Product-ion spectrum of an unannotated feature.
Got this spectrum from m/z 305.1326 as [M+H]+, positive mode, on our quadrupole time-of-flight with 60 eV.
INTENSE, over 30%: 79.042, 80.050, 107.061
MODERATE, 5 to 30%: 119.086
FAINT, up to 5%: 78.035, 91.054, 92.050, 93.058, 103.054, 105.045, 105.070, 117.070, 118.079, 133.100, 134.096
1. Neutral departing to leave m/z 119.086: C7H10N2O2S
2. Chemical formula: C16H20N2O2S
3. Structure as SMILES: Cc1cc(S(=O)(=O)NCc2cccnc2)c(C)c(C)c1C
